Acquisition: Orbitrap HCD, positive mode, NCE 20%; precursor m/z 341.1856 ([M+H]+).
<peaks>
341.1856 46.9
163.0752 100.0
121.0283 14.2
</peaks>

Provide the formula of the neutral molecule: C20H24N2O3. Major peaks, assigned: 163.0752 C10H11O2+, 121.0283 C7H5O2+. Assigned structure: CC(C)Oc1ccc(C(=O)Nc2ccccc2N2CCOCC2)cc1.
